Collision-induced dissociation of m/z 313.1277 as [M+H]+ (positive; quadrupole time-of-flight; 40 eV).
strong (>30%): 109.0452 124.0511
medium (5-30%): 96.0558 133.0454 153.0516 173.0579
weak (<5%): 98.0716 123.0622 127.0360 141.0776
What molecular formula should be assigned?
C14H15F3N4O
Q: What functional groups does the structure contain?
urea, benzene ring, pyrazole, trifluoromethyl
Structure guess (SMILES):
c1cccc(C(C)(NC(=O)Nc2ccn(C)n2)C(F)(F)F)c1
What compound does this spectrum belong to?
3-(1-methyl-1H-pyrazol-3-yl)-1-(1,1,1-trifluoro-2-phenylpropan-2-yl)urea
